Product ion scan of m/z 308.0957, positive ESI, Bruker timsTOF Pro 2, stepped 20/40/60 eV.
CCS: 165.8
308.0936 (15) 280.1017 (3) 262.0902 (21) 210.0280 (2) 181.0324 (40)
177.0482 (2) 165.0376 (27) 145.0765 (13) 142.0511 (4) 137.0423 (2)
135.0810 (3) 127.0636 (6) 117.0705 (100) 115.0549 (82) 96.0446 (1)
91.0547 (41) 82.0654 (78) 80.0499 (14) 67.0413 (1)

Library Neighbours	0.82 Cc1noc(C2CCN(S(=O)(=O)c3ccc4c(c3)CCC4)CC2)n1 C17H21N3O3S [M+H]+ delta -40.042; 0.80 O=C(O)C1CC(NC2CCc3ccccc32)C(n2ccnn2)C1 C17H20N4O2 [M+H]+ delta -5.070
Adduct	[M+H]+
Candidate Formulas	C15H17NO4S (+1.9 ppm), C11H10F5N5 (+9.1 ppm), C15H14FNO5 (+9.2 ppm); 48 CHNOPSFCl formulas within 10 ppm
Formula	C15H17NO4S
Fragments	181.0324 C9H9O2S+; 117.0705 C9H9+; 115.0549 C9H7+; 91.0547 C7H7+; 82.0654 C5H8N+
Diagnostic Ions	91.0547 = benzyl/tropylium
Groups	carboxylic acid, sulfonamide, benzene ring, alkyne
Smiles	C#CCCC(NS(=O)(=O)c1ccc2c(c1)CCC2)C(=O)O
Name	(2S)-2-(2,3-dihydro-1H-indene-5-sulfonamido)hex-5-ynoic acid
